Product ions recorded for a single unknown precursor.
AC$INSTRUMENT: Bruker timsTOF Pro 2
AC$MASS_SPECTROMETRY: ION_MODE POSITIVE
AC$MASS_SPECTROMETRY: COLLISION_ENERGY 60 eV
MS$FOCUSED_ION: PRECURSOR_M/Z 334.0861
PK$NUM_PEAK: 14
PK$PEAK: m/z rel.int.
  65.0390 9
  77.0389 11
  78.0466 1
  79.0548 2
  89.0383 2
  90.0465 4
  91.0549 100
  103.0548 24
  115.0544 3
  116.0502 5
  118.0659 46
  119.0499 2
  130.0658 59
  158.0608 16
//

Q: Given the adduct [M+H]+, what is the neutral mass? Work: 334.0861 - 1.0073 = 333.0788 Da.
Accurate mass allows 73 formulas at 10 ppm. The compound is C15H15N3O4S (+1.5 ppm, 10 rings plus double bonds).
The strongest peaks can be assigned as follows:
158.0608 C10H8NO+, loss of C5H8N2O3S
130.0658 C9H8N+, loss of C6H8N2O4S
118.0659 C8H8N+, loss of C7H8N2O4S
91.0549 C7H7+, loss of C8H9N3O4S
77.0389 C6H5+, loss of C9H11N3O4S; phenyl
Product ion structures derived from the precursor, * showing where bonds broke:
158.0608 *c1cc(-c2ccc(C)cc2)no1
91.0549 *c1ccc(C)cc1
77.0389 *c1ccc(*)cc1
Identified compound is 3-[(ethanesulfonyl)methyl]-5-[3-(4-methylphenyl)-1,2-oxazol-5-yl]-1,2,4-oxadiazole; C15H15N3O4S; CCS(=O)(=O)Cc1noc(-c2cc(-c3ccc(C)cc3)no2)n1
